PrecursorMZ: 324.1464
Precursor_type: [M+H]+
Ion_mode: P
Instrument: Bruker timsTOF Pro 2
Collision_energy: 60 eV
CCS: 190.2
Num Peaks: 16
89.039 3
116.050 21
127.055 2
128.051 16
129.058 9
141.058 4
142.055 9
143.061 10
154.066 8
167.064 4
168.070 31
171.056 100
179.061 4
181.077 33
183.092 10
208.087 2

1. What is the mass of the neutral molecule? 323.1382
2. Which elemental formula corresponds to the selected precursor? C17H18N5O2+
3. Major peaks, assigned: 129.058 C9H7N+; 128.051 C9H6N+
4. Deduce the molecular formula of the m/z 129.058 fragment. C9H7N+
5. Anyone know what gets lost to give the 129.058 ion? C8H11N4O2
6. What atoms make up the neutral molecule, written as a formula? C17H17N5O2
7. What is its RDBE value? 12
8. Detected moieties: amide; alcohol; benzene ring; pyridine
9. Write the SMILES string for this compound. Cc1c(C(=O)NC2CCC2O)nnn1-c1cccc2ncccc12
